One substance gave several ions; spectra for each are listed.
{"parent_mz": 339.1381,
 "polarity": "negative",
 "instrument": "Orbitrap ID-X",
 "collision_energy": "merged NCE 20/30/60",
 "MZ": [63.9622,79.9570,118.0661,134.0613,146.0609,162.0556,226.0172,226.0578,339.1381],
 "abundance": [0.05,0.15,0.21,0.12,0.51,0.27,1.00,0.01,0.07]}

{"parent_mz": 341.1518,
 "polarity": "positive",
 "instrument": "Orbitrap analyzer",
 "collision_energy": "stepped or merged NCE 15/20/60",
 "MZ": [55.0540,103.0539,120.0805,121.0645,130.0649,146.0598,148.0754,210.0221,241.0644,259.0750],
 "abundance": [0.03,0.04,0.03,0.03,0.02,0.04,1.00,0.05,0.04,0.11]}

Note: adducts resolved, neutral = 340.1454 from 339.1381 as [M-H]-, 340.1445 from 341.1518 as [M+H]+.
Empirical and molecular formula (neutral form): C16H24N2O4S. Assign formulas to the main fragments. from the [M-H]- precursor, 226.0172 C9H8NO4S-, 162.0556 C9H8NO2-, 146.0609 C9H8NO-, 118.0661 C8H8N-, 79.9570 O3S-. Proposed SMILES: CN(C1CCCCC1)S(=O)(=O)Nc1cccc(CCC(=O)O)c1. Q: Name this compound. 3-(3-{[cyclohexyl(methyl)sulfamoyl]amino}phenyl)propanoic acid.
